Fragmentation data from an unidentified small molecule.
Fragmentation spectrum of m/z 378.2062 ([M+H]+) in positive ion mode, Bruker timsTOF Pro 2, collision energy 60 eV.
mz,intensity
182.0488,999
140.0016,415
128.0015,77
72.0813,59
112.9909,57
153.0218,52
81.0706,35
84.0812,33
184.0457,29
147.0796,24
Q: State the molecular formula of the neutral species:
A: C19H28ClN5O
Q: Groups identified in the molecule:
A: amide; tertiary amine; piperidine; pyrrolidine; pyrimidine; aryl chloride
Q: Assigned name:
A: 5-chloro-4-[4-methyl-4-(pyrrolidin-1-yl)piperidine-1-carbonyl]-2-(pyrrolidin-1-yl)pyrimidine
Q: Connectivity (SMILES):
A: CC1(N2CCCC2)CCN(C(=O)c2nc(N3CCCC3)ncc2Cl)CC1
